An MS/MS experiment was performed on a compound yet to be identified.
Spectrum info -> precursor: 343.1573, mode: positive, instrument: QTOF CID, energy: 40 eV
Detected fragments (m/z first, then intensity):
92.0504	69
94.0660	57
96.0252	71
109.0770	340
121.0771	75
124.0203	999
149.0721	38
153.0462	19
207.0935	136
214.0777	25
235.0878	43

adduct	[M+H]+
neutral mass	342.1492
precursor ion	C18H20FN4O2+
fragments	235.0878 C12H12FN2O2+, 207.0935 C11H12FN2O+, 124.0203 C6H3FNO+, 96.0252 C5H3FN+
formula	C18H19FN4O2
rdbe	11
groups	amide, pyridine, piperidine, aryl fluoride
smiles	Cc1ccc(NC(=O)C2CCCN(C(=O)c3ccncc3F)C2)nc1
